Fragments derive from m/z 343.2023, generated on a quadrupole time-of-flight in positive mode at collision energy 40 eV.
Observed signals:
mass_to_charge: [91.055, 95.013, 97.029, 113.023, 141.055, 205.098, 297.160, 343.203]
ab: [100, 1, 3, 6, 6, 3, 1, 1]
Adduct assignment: [M+H]+. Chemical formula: C20H26N2O3. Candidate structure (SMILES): C1(C(=O)OCC)(C(=O)N2CC3CN(Cc4ccccc4)CC3C2)CC1. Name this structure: ethyl 1-[(3aR,6aS)-5-benzyl-octahydropyrrolo[3,4-c]pyrrole-2-carbonyl]cyclopropane-1-carboxylate.
